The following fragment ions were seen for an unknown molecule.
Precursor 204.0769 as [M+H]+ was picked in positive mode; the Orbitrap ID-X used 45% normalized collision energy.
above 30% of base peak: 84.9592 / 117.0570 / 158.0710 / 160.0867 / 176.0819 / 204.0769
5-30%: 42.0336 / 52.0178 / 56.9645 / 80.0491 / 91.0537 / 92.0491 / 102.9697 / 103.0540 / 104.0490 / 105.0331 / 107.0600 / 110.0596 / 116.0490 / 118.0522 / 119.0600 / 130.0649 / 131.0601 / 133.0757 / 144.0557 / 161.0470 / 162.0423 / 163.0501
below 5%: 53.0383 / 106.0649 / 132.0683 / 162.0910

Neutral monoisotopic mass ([M+H]+): 204.0769 - 1.0073 = 203.0696 Da
5 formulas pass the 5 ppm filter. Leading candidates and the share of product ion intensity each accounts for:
C10H9N3O2 +0.7 ppm, 88%
C7H13ClF3N +3.8 ppm, 0%
C5H12F3N3S -3.8 ppm, 9%
C7H10FN3O3 -4.9 ppm, 32%
C5H10ClN7 +4.9 ppm, 5%
The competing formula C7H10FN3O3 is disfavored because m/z 160.0867, explained by C10H9N3O2 as C9H10N3+, is not a subformula ion of it.
C10H9N3O2 is favoured by the fragmentation data (+0.7 ppm; RDBE 8).
Reading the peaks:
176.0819 C9H10N3O+, loss of carbon monoxide (CO)
160.0867 C9H10N3+, loss of carbon dioxide (CO2)
158.0710 C9H8N3+, loss of formic acid (or H2O + CO) (CH2O2)
144.0557 C8H6N3+, loss of C2H4O2
52.0178 C3H2N+, loss of C7H8N2O2
Cleaved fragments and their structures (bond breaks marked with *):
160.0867 *c1cncc(-c2cnn(C)c2)c1
158.0710 *c1cncc(-c2cnn(C)c2)c1
144.0557 *c1cncc(-c2cnn(*)c2)c1
Identified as Cn1cc(-c2cncc(C(=O)O)c2)cn1 (molecular formula C10H9N3O2).
